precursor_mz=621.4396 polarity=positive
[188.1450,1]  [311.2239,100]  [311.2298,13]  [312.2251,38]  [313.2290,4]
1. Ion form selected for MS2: [2M+H]+
2. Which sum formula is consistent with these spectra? C19H26N4
3. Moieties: tertiary amine, benzene ring, pyrrolidine
4. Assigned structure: C(c1nnc2n1CCCC2)N1CCC(c2ccc(CC)cc2)C1
5. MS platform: Bruker timsTOF Pro 2
6. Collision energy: 20 eV
7. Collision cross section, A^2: 261.0
